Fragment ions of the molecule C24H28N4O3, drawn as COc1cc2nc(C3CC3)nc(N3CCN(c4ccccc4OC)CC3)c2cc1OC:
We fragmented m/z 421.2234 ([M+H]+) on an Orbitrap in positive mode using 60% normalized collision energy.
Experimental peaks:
- High (>30%): 246.1241, 256.1084, 258.1240
- Mid (5-30%): 120.0442, 146.0599, 162.0912, 214.0978, 215.0819, 228.1136, 229.0975, 230.0930, 231.1124, 242.0928, 243.1007, 244.1086, 272.1401
- Low (<5%): 133.0520, 187.0865, 216.0896, 257.1163
